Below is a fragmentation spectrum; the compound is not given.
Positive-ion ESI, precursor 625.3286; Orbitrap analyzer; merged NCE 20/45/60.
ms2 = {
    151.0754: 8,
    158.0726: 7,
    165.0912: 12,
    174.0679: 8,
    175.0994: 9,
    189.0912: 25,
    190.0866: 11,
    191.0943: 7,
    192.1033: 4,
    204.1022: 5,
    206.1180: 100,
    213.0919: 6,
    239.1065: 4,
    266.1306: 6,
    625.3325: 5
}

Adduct [M+H]+ -> M = 625.3286 - 1.0073 = 624.3213 Da
249 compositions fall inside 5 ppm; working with C38H44N2O6 (+2.2 ppm; RDBE 18).
Fragment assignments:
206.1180 C12H16NO2+, loss of C26H29NO4
191.0943 C11H13NO2+, loss of C27H32NO4
190.0866 C11H12NO2+, loss of C27H33NO4
189.0912 C12H13O2+, loss of C26H32N2O4
175.0994 C11H13NO+, loss of C27H32NO5
174.0679 C11H10O2+, loss of C27H35N2O4
165.0912 C10H13O2+, loss of C28H32N2O4
158.0726 C11H10O+, loss of C27H35N2O5
151.0754 C9H11O2+, loss of C29H34N2O4
Hit: Dauricine, C38H44N2O6, COc1cc2c(cc1OC)C(Cc1ccc(Oc3cc(CC4c5cc(OC)c(OC)cc5CCN4C)ccc3O)cc1)N(C)CC2
